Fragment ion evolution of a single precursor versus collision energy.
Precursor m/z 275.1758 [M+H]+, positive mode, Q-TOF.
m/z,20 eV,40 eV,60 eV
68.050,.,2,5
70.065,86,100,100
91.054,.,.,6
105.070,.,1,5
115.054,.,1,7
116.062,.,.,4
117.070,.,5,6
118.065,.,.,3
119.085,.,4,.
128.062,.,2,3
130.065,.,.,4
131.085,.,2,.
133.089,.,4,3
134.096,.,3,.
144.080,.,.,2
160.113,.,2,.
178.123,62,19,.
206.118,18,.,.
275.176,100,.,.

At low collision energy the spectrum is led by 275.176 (C16H23N2O2+); at high energy, 70.065 (C4H8N+) takes over.
formula: C16H22N2O2
smiles: Cc1ccccc1C1CN(C(=O)C2CCCN2)CCO1
